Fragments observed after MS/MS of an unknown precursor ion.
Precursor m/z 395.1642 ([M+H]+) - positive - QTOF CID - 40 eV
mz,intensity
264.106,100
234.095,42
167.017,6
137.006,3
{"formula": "C19H26N2O5S", "groups": "amide, carbamate, piperidine, morpholine, thiophene", "smiles": "O=C(OCC1CCCCN1C(=O)c1cc2c(s1)CCOC2)N1CCOCC1"}
